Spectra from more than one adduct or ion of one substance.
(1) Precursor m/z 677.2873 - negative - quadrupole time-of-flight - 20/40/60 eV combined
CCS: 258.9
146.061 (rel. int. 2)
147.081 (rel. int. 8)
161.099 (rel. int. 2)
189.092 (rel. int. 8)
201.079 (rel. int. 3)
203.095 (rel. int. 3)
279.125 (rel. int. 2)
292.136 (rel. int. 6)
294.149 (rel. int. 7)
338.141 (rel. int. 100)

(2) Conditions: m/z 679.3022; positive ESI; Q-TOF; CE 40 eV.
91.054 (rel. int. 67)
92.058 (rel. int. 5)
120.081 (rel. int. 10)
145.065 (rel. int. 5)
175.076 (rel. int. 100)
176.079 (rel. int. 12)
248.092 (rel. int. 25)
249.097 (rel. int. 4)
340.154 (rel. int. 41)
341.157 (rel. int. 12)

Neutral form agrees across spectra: 339.1473 from 677.2873 as [2M-H]-; 339.1475 from 679.3022 as [2M+H]+.
FORMULA: C20H21NO4
FRAGMENTS: from the [2M-H]- precursor, 338.141 C20H20NO4-; 294.149 C19H20NO2-; 292.136 C19H18NO2-; 189.092 C12H13O2-; 147.081 C10H11O-
SMILES: O=C(O)CN(Cc1ccccc1)C(=O)c1cccc(C2CCOC2)c1
